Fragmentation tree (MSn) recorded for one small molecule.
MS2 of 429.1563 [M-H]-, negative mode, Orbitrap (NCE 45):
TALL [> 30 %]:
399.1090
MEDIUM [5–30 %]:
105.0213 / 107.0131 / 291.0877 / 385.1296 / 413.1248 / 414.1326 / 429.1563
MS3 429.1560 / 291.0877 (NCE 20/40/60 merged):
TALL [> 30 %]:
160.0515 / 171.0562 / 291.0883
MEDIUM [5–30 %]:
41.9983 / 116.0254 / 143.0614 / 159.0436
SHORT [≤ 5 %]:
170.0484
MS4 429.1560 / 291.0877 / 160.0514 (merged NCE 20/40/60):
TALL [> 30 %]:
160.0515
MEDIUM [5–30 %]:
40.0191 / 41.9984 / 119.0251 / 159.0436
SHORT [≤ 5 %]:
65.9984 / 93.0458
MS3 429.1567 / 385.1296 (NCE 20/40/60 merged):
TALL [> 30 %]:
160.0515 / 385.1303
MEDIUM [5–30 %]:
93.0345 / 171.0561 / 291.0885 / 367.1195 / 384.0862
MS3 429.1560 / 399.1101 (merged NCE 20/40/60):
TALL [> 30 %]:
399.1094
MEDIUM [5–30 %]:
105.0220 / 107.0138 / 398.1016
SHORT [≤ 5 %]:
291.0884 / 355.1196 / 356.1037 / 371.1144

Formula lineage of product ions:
C24H21N4O4-, minus C8H10O2 gives C16H11N4O2-, minus C8H5NO gives C8H6N3O-
C24H21N4O4-, minus C2H4O gives C22H17N4O3-
C24H21N4O4-, minus C2H6 gives C22H15N4O4-
{"formula": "C24H22N4O4", "smiles": "n1cccc2c(=O)n(-c3ccc(NC(=O)c4ccc(OC)c(OC)c4)c(C)c3)c(C)nc12"}
